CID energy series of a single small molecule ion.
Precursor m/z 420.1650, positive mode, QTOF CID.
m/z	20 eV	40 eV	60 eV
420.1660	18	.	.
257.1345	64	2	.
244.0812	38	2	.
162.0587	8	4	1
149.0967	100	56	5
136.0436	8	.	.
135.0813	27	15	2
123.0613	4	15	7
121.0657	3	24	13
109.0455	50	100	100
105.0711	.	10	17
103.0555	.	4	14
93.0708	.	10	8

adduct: [M+H]+
fragments: 244.0812 C11H15FNO2S+, 109.0455 C7H6F+
formula: C22H26FNO4S
smiles: N(Cc1ccccc1F)(C(=O)C(C)Oc1ccc(CC)cc1)C1CCS(=O)(=O)C1
name: N-(1,1-dioxo-1lambda6-thiolan-3-yl)-2-(4-ethylphenoxy)-N-[(2-fluorophenyl)methyl]propanamide
